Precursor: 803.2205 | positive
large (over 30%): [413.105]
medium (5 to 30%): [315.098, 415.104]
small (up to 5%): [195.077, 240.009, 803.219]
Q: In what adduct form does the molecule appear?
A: [2M+Na]+
Q: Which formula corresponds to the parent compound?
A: C21H18N4O2S
Q: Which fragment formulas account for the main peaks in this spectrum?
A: 240.009 C11H7NNaO2S+
Q: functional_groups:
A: amide; benzene ring; pyrazole; thiazole
Q: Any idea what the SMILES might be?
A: Cc1cn(-c2ccccc2)nc1NC(=O)c1ccccc1OCc1cscn1
Q: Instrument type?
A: Bruker timsTOF Pro 2
Q: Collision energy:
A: 20/40/60 eV combined
Q: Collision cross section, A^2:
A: 275.9
